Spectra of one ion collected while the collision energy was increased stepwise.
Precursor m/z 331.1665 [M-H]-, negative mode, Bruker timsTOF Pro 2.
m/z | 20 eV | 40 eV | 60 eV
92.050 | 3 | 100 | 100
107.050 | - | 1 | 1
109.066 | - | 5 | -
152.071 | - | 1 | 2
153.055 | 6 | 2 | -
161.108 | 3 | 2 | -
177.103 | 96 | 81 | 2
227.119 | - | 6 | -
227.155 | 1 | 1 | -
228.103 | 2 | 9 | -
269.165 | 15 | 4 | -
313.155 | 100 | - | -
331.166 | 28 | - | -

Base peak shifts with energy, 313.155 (C18H21N2O3-) first, then 92.050 (C6H6N-) at the top of the ramp.
{"fragments": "313.155 C18H21N2O3-; 269.165 C17H21N2O-; 177.103 C10H13N2O-; 92.050 C6H6N-", "formula": "C18H24N2O4", "smiles": "CCCNC(=O)c1ccccc1NC(=O)CC1(C(=O)O)CCCC1"}
